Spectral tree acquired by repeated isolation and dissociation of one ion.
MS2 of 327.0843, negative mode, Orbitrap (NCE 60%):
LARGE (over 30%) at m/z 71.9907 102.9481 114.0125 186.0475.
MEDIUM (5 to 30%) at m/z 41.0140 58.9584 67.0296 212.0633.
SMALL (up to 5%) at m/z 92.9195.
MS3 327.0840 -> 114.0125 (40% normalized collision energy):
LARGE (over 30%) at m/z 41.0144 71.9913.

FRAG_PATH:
C12H13F2N6OS- -(C9H9F2N3O)-> C3H4N3S-
ADDUCT: [M-H]-
FORMULA: C12H14F2N6OS
SMILES: Cc1nsc(N2CCN(c3nc(C(F)F)cc(=O)[nH]3)CC2)n1
